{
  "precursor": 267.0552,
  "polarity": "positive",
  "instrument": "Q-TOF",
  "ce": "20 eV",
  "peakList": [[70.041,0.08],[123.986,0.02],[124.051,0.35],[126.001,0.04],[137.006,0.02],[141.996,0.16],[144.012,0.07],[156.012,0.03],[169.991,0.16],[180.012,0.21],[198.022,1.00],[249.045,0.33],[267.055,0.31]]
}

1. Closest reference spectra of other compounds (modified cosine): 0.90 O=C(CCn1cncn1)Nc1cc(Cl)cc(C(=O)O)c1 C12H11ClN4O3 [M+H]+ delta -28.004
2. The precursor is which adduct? [M+H]+
3. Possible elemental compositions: C10H16ClO4P (+1.7 ppm), C10H10N4O3S (+2.1 ppm), C7H14ClF3N2OS (+4.4 ppm); 37 CHNOPSFCl formulas within 10 ppm
4. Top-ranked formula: C10H10N4O3S
5. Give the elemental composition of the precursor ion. C10H11N4O3S+
6. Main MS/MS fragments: 249.045 C10H9N4O2S+; 198.022 C8H8NO3S+; 180.012 C8H6NO2S+; 169.991 C6H4NO3S+; 144.012 C5H6NO2S+; 141.996 C5H4NO2S+; 124.051 C5H6N3O+; 70.041 C2H4N3+
7. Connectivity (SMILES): O=C(CCn1cncn1)Nc1cc(C(=O)O)cs1
8. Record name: 5-[3-(1H-1,2,4-triazol-1-yl)propanamido]thiophene-3-carboxylic acid
